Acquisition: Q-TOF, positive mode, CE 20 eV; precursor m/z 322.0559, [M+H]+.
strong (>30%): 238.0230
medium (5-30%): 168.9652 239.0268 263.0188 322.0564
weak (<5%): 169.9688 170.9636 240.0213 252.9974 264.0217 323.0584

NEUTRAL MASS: 321.0477
PRECURSOR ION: C14H17BrN3O+
FRAGMENTS: 238.0230 C11H13BrN+; 168.9652 C7H6Br+
FORMULA: C14H16BrN3O
SMILES: Cc1nnc(CN(Cc2cccc(Br)c2)C2CC2)o1
